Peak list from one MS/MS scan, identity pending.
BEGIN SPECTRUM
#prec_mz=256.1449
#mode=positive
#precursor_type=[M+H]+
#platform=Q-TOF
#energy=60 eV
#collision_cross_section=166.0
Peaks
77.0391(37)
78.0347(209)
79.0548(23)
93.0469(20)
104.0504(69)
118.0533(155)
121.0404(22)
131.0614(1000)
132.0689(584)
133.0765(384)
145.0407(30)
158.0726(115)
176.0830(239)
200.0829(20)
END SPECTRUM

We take [M+H]+, so the intact neutral weighs 256.1449 - 1.0073 = 255.1376 Da.
10 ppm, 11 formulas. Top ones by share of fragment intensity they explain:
C7H19ClFN7 +0.7 ppm, 25%
C15H17N3O +1.8 ppm, 99%
C12H18FN3O2 -2.7 ppm, 52%
C13H22NO2P -4.7 ppm, 12%
C8H14FN9 +7.9 ppm, 89%
Evidence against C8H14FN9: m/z 176.0830 is matched only by C9H10N3O+ from C15H17N3O.
Given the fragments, C15H17N3O is the most plausible formula (+1.8 ppm; RDBE 9).
Taking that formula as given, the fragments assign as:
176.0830 C9H10N3O+, loss of C6H8
133.0765 C8H9N2+, loss of C7H9NO
132.0689 C8H8N2+, loss of C7H10NO
131.0614 C8H7N2+, loss of C7H11NO
118.0533 C7H6N2+, loss of C8H12NO
Explained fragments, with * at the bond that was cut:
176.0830 *NC(=O)c1ccn2c(C)cnc2c1
133.0765 *c1ccn2c(C)cnc2c1
132.0689 *c1ccn2c(C)cnc2c1
131.0614 *c1ccn2c(C)cnc2c1
The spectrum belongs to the C15H17N3O compound Cc1cnc2cc(C(=O)NC3CC4CC4C3)ccn12.
